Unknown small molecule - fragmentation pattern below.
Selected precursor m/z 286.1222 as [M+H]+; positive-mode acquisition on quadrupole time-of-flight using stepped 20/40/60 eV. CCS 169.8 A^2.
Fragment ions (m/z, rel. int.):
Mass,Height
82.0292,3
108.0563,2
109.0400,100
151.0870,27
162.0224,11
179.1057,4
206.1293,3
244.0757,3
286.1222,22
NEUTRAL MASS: 285.1147
FORMULA: C12H19N3O3S
GROUPS: amide; pyrazole
SMILES: Cc1c(C(=O)N(C)C2CS(=O)(=O)C2)cnn1C(C)C
